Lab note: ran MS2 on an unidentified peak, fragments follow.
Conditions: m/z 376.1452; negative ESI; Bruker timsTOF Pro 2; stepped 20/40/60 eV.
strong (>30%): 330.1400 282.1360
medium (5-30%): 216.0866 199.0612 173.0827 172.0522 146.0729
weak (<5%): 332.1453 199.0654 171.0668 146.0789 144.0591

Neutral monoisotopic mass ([M+HCOO]-): 376.1452 - 44.9982 = 331.1470 Da
There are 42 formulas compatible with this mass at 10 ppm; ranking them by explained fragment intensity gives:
C16H21N5OS +1.0 ppm, 100%
C16H18FN5O2 +7.7 ppm, 99%
C16H27ClNO2P +0.6 ppm, 97%
C17H22N3O2P +6.1 ppm, 96%
C11H16F3N9 -3.3 ppm, 94%
Fragment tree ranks C16H21N5OS first (+1.0 ppm, RDBE 9).
Fragment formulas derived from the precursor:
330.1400 C16H20N5OS-, loss of formic acid from the adduct (CH2O2)
282.1360 C15H16N5O-, loss of C2H6O2S
199.0612 C10H7N4O-, loss of C7H15NO2S
173.0827 C9H9N4-, loss of C8H13NO3S
146.0729 C8H8N3-, loss of C9H14N2O3S
Fragment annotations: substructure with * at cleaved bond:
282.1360 *C1CCCC1NC(=O)NCc1cccc(-n2cncn2)c1
199.0612 *C(=O)NCc1cccc(-n2cncn2)c1
173.0827 *NCc1cccc(-n2cncn2)c1
146.0729 *c1cccc(-n2cncn2)c1
The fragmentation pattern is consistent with c1ncn(-c2cccc(CNC(=O)NC3CCCC3SC)c2)n1, formula C16H21N5OS.
